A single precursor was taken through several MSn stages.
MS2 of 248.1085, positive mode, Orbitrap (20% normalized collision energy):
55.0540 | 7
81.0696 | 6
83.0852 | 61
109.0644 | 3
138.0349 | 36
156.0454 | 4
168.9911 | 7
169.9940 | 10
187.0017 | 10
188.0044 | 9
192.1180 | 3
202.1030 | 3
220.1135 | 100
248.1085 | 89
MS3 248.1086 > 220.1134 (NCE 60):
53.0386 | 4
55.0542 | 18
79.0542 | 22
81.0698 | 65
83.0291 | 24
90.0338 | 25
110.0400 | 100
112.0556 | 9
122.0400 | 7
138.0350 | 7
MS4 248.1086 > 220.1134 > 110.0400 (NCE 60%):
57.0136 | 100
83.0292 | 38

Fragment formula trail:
C14H15FNO2+ -(CO)-> C13H15FNO+ -(C7H10O)-> C6H5FN+
Q: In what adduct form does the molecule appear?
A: [M+H-H2O]+
Q: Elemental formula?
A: C14H16FNO3
Q: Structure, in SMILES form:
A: C1CCCC(C(=O)O)C1C(=O)Nc1ccccc1F
